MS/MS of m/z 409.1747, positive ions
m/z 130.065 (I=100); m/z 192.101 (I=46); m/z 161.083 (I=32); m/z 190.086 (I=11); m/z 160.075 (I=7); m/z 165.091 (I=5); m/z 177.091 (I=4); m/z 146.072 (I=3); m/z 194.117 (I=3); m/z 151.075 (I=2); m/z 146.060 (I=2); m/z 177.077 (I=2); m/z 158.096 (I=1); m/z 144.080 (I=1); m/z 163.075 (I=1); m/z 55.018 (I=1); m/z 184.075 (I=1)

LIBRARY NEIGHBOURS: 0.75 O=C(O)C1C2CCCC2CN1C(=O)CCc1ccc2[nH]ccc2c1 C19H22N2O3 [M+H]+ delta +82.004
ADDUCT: [M+H]+
NEUTRAL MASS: 408.1685
FORMULA: C23H24N2O5
FRAGMENTS: 192.101 C11H14NO2+, 190.086 C11H12NO2+, 161.083 C10H11NO+, 160.075 C10H10NO+, 130.065 C9H8N+
CLASS: Indoles and derivatives / Tryptamines and derivatives
SMILES: c1ccc2[nH]cc(CCC(=O)N3Cc4cc(OC)c(OC)cc4CC3C(=O)O)c2c1
INSTRUMENT: Orbitrap ID-X
COLLISION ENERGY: NCE 60%
